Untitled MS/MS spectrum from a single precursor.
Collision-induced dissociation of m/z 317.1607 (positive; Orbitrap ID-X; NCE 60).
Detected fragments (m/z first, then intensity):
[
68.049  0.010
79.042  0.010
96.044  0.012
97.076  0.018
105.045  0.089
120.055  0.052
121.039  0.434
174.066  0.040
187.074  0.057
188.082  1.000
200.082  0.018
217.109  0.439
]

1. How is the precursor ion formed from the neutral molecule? [M+H]+
2. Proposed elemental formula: C16H20N4O3
3. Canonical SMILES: CC(C)(C)OC(=O)N1CC(Cc2nc(-c3ccncc3)no2)C1
